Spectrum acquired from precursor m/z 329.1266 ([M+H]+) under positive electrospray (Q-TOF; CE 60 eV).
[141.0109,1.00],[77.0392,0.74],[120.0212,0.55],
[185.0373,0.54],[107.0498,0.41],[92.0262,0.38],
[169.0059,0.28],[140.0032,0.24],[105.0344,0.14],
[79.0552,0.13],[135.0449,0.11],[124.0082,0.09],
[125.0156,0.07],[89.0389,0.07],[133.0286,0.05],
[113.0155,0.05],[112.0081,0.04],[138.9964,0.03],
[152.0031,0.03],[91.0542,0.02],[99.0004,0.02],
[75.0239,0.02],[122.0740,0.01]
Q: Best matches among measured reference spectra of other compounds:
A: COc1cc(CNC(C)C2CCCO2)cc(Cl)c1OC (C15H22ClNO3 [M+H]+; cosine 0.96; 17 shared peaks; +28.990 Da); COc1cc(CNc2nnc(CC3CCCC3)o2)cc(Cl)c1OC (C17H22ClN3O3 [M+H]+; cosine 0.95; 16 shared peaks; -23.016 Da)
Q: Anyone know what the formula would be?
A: C15H21ClN2O4
Q: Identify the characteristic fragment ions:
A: 125.0156 = chlorobenzyl, 107.0498 = hydroxybenzyl, 77.0392 = phenyl
Q: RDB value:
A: 6
Q: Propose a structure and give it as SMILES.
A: COc1cc(CN2CCOC(C)C2C(N)=O)cc(Cl)c1OC
